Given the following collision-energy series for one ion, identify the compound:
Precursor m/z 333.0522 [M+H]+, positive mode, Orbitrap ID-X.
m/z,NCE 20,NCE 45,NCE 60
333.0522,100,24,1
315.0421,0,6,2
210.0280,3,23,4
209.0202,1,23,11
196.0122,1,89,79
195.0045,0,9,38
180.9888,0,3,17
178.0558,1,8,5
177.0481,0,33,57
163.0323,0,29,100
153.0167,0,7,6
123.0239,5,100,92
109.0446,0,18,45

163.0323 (C8H7N2S+) becomes the base peak at high energy, while 333.0522 (C16H14FN2OS2+) holds that role at low energy.
Fragment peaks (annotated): 210.0280 C9H10N2S2+, 209.0202 C9H9N2S2+, 196.0122 C8H8N2S2+, 195.0045 C8H7N2S2+, 180.9888 C7H5N2S2+, 163.0323 C8H7N2S+, 123.0239 C7H4FO+, 109.0446 C7H6F+. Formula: C16H13FN2OS2. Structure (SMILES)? Cc1sc2ncnc(SCC(=O)c3ccccc3F)c2c1C. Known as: 2-[(5,6-dimethylthieno[2,3-d]pyrimidin-4-yl)sulfanyl]-1-(2-fluorophenyl)ethanone.
